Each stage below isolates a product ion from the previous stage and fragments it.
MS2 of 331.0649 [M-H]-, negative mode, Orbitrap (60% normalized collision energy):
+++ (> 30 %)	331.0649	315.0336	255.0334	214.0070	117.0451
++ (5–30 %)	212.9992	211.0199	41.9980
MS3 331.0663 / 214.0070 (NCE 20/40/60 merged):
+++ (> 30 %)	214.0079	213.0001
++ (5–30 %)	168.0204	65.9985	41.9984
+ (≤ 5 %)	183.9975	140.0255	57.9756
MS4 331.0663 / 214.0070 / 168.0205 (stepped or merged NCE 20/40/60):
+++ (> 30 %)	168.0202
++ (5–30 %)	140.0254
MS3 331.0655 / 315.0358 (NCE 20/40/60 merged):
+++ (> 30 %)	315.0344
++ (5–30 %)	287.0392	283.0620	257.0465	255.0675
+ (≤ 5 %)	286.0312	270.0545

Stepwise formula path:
C18H11N4OS-, minus CH4 gives C17H7N4OS-
Formula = C18H12N4OS
Smiles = Cc1nn(-c2ccccc2)c2[nH]c(=O)c(C#N)c(-c3cccs3)c12
Name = 3-methyl-6-oxo-1-phenyl-4-(2-thienyl)-6,7-dihydro-1H-pyrazolo[3,4-b]pyridine-5-carbonitrile
